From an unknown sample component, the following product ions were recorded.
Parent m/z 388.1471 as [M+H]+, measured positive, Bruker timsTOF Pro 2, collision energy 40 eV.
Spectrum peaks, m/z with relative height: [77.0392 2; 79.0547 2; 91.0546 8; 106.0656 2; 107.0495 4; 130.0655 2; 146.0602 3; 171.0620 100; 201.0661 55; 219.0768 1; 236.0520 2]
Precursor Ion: C20H20F2N3O3+
Diagnostic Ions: 91.0546 = benzyl/tropylium
Formula: C20H19F2N3O3
Groups: amide; benzene ring; pyrazole
Smiles: Cc1ccc(-n2[nH]c(C(=O)NCc3cccc(OCC(F)F)c3)cc2=O)cc1
